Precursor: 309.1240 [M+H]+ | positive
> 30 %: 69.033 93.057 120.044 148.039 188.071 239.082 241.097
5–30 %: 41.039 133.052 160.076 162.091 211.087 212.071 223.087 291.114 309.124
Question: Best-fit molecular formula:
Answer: C18H16N2O3
Question: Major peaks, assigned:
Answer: 188.071 C11H10NO2+; 148.039 C8H6NO2+; 120.044 C7H6NO+; 93.057 C6H7N+; 69.033 C4H5O+
Question: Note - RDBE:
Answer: 12
Question: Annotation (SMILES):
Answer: Cc1ccc2c(c1)NC(=O)c1cc(NC(=O)C3CC3)ccc1O2
Question: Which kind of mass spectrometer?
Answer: Orbitrap ID-X
Question: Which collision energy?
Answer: NCE 45
